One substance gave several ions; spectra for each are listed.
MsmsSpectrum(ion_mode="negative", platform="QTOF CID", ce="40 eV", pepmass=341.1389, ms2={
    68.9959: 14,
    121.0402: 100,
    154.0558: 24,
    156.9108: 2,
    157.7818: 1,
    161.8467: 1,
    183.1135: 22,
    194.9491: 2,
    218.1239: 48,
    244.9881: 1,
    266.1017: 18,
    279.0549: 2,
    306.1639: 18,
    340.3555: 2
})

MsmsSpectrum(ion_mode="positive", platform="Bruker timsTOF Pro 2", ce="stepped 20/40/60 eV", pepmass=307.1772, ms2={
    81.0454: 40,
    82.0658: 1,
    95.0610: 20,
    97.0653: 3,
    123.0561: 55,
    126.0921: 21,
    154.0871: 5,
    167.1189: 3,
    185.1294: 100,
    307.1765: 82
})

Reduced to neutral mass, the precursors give 306.1695 from 341.1389 as [M+Cl]-, 306.1699 from 307.1772 as [M+H]+.
{"formula": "C15H22N4O3", "fragments": "from the [M+Cl]- precursor, 306.1639 C15H22N4O3-, 121.0402 C6H5N2O-", "smiles": "CNC(=O)C12CCOCC1CN(C(=O)CCc1c[nH]cn1)C2"}
